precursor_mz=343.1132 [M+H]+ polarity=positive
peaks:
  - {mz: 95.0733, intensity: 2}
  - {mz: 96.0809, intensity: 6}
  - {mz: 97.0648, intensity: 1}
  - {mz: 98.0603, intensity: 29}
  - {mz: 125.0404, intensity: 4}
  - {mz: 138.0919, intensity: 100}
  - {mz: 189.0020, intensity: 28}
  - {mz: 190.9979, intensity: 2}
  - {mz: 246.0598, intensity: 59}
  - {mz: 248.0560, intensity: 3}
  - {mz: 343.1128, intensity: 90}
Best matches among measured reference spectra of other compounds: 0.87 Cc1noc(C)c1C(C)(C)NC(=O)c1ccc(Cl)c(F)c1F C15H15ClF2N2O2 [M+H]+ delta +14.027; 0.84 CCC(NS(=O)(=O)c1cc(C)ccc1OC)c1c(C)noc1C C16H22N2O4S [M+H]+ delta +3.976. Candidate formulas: C13H13F3N6O2 (+2.1 ppm), C15H19FN2O4S (+2.8 ppm), C11H19FN2O9 (-4.5 ppm), C11H12F6N6 (+9.2 ppm), C12H21Cl2FN4O2 (+9.8 ppm); 90 CHNOPSFCl formulas within 10 ppm. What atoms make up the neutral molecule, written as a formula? C15H19FN2O4S. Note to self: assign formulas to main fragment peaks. 246.0598 C10H13FNO3S+; 189.0020 C7H6FO3S+; 98.0603 C5H8NO+. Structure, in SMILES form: CCC(NS(=O)(=O)c1ccc(F)c(OC)c1)c1c(C)noc1C. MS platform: Bruker timsTOF Pro 2. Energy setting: 20 eV. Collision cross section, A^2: 177.3.
